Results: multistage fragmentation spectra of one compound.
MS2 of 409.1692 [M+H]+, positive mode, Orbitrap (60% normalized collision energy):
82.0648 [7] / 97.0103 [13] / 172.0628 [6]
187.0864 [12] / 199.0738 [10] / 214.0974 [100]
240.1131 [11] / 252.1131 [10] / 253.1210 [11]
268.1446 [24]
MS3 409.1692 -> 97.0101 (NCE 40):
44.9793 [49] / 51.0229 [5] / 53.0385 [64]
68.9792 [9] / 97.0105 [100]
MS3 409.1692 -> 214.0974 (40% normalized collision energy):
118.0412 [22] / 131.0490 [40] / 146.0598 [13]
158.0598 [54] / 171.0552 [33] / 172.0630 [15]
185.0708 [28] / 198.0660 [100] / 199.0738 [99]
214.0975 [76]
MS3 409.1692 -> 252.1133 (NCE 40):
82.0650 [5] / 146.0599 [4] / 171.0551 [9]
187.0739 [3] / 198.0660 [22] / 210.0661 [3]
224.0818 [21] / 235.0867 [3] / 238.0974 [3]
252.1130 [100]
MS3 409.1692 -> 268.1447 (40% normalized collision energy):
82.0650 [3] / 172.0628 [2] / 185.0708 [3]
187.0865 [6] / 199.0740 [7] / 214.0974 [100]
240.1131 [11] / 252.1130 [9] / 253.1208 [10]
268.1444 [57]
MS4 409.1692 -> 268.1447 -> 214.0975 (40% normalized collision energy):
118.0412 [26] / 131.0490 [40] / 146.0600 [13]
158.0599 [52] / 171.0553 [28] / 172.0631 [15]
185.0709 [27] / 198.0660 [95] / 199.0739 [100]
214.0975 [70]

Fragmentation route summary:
C22H25N4O2S+ -(C17H20N4O2)-> C5H5S+
C22H25N4O2S+ -(C10H13NOS)-> C12H12N3O+
C22H25N4O2S+ -(C7H11NOS)-> C15H14N3O+
C22H25N4O2S+ -(C6H7NOS)-> C16H18N3O+ -(C4H6)-> C12H12N3O+
1. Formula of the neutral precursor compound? C22H24N4O2S
2. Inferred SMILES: COc1ccccc1-c1ccc(N2CCC(NC(=O)Cc3ccsc3)CC2)nn1
